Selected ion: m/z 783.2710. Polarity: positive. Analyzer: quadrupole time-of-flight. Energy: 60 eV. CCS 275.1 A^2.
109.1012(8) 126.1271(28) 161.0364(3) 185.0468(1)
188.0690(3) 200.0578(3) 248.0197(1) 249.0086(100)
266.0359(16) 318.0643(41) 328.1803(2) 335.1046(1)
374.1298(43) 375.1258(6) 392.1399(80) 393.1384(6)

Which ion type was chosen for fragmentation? [2M+H]+
Neutral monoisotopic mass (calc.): 391.1314
Molecular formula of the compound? C17H21N5O4S
Report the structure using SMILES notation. CC1(C)CC(NC(=O)c2ccc3c(c2)S(=O)(=O)Nc2ncnn2-3)C(C)(C)O1
